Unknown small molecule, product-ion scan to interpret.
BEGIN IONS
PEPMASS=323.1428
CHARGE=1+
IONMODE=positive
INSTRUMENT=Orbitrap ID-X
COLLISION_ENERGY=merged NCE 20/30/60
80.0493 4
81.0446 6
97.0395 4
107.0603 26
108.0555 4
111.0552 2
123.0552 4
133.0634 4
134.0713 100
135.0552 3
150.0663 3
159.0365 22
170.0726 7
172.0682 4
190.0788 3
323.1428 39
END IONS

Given [M+H]+, one obtains M = 323.1428 - 1.0073 = 322.1355 Da.
Formula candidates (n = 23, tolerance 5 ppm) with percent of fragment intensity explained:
C14H16F2N6O +0.5 ppm, 100%
C11H17F3N6O2 -3.1 ppm, 100%
C12H21F2N4O2P -4.6 ppm, 100%
Equally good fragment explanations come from C14H16F2N6O and C11H17F3N6O2. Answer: C14H16F2N6O, with +0.5 ppm error and RDBE 9.
Key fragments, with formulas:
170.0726 C7H9FN3O+, loss of C7H8FN3
159.0365 C6H5F2N2O+, loss of C8H12N4
134.0713 C7H8N3+, loss of C7H9F2N3O
107.0603 C6H7N2+, loss of C8H10F2N4O
81.0446 C4H5N2+, loss of C10H12F2N4O
Give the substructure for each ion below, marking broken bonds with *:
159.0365 *C(=O)c1cn(C)nc1C(F)F
134.0713 *C1CN(c2cnccn2)C1
81.0446 *c1cnccn1
Formula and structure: C14H16F2N6O; CN(C(=O)c1cn(C)nc1C(F)F)C1CN(c2cnccn2)C1
